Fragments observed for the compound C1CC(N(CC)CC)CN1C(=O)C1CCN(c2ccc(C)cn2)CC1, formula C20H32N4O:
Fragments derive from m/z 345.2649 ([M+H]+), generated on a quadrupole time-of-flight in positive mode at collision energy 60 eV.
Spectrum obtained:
> 30 %: 121.0770 [C7H9N2+] 147.0922 [C9H11N2+] 92.0504 [C6H6N+]. 5–30 %: 173.1076 [C11H13N2+] 175.1235 [C11H15N2+] 133.0770 [C8H9N2+] 185.1081 [C12H13N2+] 146.0838 [C9H10N2+] 159.0918 [C10H11N2+] 109.0767 [C6H9N2+]. ≤ 5 %: 160.1003 [C10H12N2+] 203.1188 [C12H15N2O+].
